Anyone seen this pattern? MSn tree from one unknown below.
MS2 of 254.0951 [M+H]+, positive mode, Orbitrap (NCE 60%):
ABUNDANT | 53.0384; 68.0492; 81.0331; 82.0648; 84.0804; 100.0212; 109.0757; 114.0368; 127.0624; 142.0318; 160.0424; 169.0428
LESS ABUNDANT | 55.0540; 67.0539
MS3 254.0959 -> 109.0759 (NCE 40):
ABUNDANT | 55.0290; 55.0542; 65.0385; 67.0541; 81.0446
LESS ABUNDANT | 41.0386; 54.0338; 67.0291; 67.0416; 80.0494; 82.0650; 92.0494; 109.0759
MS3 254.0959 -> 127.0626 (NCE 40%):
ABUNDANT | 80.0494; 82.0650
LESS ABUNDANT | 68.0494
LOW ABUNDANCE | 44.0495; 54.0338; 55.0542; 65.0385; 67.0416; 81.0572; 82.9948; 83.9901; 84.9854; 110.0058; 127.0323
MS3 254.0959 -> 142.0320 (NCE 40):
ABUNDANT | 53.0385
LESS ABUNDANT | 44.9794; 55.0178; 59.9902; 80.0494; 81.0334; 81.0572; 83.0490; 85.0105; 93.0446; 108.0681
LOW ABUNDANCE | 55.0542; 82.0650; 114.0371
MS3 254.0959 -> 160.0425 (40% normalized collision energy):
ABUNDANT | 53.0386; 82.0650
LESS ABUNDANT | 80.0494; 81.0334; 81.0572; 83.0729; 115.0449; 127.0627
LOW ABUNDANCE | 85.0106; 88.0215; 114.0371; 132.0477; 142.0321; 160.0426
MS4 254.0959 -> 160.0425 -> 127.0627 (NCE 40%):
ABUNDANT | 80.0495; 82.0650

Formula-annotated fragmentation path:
C11H16N3O2S+ -(C5H7N2S)-> C6H9NO2+
Q: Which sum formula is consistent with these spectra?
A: C11H15N3O2S
Q: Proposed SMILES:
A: O=C(O)C1CCCN(c2nc(C3CC3)ns2)C1
